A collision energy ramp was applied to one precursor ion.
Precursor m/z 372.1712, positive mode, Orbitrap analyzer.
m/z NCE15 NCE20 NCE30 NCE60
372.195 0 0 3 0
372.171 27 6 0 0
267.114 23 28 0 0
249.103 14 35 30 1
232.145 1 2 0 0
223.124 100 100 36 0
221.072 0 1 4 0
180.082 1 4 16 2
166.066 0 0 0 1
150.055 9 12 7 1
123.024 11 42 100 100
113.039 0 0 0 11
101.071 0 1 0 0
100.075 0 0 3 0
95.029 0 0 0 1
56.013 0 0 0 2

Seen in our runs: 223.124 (C12H16FN2O+) tops the low-energy scan, 123.024 (C7H4FO+) tops the high-energy scan.
Precursor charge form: [M+H]+. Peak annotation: 249.103 C13H14FN2O2+, 223.124 C12H16FN2O+, 180.082 C10H11FNO+, 150.055 C8H8NO2+, 123.024 C7H4FO+. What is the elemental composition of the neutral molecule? C20H22FN3O3. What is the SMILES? COc1ccccc1NC(=O)N1CCCN(C(=O)c2cccc(F)c2)CC1.
